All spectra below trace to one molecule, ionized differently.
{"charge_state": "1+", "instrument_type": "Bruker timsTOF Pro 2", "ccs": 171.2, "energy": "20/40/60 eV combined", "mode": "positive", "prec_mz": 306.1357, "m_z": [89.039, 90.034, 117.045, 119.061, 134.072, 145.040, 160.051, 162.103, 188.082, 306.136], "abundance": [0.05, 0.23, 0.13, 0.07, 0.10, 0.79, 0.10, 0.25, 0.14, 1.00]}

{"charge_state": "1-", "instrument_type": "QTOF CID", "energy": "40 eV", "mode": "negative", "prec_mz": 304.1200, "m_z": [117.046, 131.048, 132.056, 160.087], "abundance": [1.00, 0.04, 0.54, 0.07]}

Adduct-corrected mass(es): 305.1284 from 306.1357 as [M+H]+, 305.1273 from 304.1200 as [M-H]-.
Determine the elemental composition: C17H15N5O
For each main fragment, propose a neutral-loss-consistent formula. from the [M-H]- precursor, 160.087 C9H10N3-, 132.056 C7H6N3-, 117.046 C7H5N2-
Deduced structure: CCn1c(NC(=O)c2n[nH]c3ccccc23)nc2ccccc21
